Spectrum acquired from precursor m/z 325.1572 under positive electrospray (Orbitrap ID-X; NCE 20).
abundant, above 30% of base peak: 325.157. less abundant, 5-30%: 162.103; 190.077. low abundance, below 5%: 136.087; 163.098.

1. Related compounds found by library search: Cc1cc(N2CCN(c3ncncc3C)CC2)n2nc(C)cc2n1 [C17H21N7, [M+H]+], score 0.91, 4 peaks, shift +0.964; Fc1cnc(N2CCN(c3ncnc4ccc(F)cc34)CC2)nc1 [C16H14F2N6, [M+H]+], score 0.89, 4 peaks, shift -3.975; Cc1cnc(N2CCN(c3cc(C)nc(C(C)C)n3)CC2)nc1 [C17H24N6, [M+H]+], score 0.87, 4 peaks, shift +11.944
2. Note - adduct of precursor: [M+H]+
3. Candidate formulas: C17H17FN6 (+0.2 ppm), C14H26FO5P (-0.8 ppm), C9H21FN8O2S (+2.2 ppm), C14H18F2N6O (-3.4 ppm), C14H23F3N2OS (+4.9 ppm); 21 CHNOPSFCl formulas within 5 ppm
4. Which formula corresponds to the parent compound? C17H17FN6
5. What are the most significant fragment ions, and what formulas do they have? 190.077 C10H9FN3+; 163.098 C8H11N4+; 162.103 C9H12N3+
6. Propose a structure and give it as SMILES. Cc1ccnc(N2CCN(c3ncnc4cc(F)ccc34)CC2)n1
